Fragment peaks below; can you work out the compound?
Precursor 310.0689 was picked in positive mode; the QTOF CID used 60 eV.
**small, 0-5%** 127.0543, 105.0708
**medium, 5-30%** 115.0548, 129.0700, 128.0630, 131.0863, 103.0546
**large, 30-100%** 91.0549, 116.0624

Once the [M+H]+ adduct is accounted for, M = 310.0689 - 1.0073 = 309.0616 Da.
There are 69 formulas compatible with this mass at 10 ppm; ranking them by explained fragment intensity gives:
C15H10F3NO3 +1.1 ppm, 100%
C21H11NS +1.3 ppm, 100%
C13H12F5NS +1.8 ppm, 100%
C11H9F2N7S +2.6 ppm, 100%
C13H15N3O2S2 +3.4 ppm, 100%
Equally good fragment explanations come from C13H15N3O2S2 and C21H11NS. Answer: C13H15N3O2S2, with +3.4 ppm error and RDBE 8.
Fragment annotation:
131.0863 C10H11+, loss of C3H5N3O2S2
129.0700 C10H9+, loss of C3H7N3O2S2
116.0624 C9H8+, loss of C4H8N3O2S2
115.0548 C9H7+, loss of C4H9N3O2S2
103.0546 C8H7+, loss of C5H9N3O2S2
91.0549 C7H7+, loss of C6H9N3O2S2; benzyl/tropylium
Substructure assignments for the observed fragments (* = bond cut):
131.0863 *c1ccc2c(c1)CCCC2
129.0700 *c1ccc2c(c1)CCCC2
Annotated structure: N-(5-methyl-1,3,4-thiadiazol-2-yl)-5,6,7,8-tetrahydronaphthalene-2-sulfonamide (C13H15N3O2S2), Cc1nnc(NS(=O)(=O)c2ccc3c(c2)CCCC3)s1
